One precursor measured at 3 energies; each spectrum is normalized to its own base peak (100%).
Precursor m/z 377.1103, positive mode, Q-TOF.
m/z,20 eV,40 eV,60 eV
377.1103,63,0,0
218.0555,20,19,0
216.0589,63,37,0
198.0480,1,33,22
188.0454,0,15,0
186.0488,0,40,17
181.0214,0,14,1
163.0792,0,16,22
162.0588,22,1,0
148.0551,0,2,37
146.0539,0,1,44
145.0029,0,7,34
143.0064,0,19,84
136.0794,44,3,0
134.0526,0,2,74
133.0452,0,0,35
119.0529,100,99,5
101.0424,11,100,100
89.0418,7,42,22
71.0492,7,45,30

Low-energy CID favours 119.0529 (C5H11OS+), whereas high-energy CID favours 101.0424 (C5H9S+).
Adduct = [M+H]+
Formula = C16H22ClFN2O3S
Smiles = CSCC(CCO)NC(=O)NC1CCOC1c1ccc(Cl)c(F)c1
